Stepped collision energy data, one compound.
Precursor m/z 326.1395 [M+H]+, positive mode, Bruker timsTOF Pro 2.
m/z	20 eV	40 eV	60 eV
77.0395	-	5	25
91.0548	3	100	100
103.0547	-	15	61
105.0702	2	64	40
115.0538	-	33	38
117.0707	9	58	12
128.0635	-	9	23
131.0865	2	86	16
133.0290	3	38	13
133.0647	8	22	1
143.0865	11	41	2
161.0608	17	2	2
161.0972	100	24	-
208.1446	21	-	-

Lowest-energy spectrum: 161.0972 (C11H13O+) on top. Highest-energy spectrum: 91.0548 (C7H7+) on top.
Fragments	161.0972 C11H13O+; 161.0608 C10H9O2+; 143.0865 C11H11+; 133.0647 C9H9O+; 133.0290 C8H5O2+; 131.0865 C10H11+; 128.0635 C10H8+; 117.0707 C9H9+
Formula	C19H19NO4
Smiles	O=C(O)c1cccc(NC(=O)C2(c3ccccc3)CCOCC2)c1
Name	3-(4-phenyloxane-4-amido)benzoic acid
